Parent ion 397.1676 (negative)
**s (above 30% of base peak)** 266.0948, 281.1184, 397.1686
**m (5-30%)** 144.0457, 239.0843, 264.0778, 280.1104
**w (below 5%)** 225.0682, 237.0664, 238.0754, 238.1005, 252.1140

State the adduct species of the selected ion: [M-H]-. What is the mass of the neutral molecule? 398.1743. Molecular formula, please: C24H22N4O2. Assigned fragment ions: 281.1184 C16H15N3O2-; 280.1104 C16H14N3O2-; 266.0948 C15H12N3O2-; 264.0778 C15H10N3O2-; 252.1140 C15H14N3O-; 239.0843 C14H11N2O2-; 238.0754 C14H10N2O2-; 144.0457 C9H6NO-. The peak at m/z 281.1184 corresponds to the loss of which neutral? C8H6N. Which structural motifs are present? tertiary amine; nitrile; benzene ring; pyrimidine. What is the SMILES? CN1CCc2nc(C=Cc3cccc(OCc4cccc(C#N)c4)c3)[nH]c(=O)c2C1. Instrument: Bruker timsTOF Pro 2. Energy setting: 20/40/60 eV combined. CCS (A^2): 216.8.
